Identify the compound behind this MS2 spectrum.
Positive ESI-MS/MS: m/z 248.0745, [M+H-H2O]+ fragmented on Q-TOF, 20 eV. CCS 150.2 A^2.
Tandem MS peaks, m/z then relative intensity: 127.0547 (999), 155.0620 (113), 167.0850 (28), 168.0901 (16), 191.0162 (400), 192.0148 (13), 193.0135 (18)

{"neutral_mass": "265.0773", "fragments": "191.0162 C10H7O2S+; 127.0547 C10H7+", "formula": "C13H15NO3S", "rdbe": "7", "groups": "alcohol; sulfonamide; benzene ring", "smiles": "c12ccccc1cc(S(=O)(=O)NCC(C)O)cc2"}
